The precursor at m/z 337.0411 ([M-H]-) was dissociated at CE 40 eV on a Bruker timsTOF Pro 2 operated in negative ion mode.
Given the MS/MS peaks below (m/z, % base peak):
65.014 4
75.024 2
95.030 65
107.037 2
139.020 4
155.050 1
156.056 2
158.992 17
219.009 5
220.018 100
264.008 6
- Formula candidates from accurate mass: C10H16Cl2N6OS (+0.1 ppm), C13H11FN4O4S (-0.4 ppm), C13H14ClF3N2OS (+4.8 ppm), C11H11ClN8OS (+5.5 ppm); 120 CHNOPSFCl formulas within 10 ppm
- Elemental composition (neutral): C13H11FN4O4S
- Any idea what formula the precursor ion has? C13H10FN4O4S-
- Identify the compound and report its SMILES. N#CCCn1ccc(NS(=O)(=O)c2ccc(C(=O)O)cc2F)n1
- Known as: 4-{[1-(2-cyanoethyl)-1H-pyrazol-3-yl]sulfamoyl}-3-fluorobenzoic acid
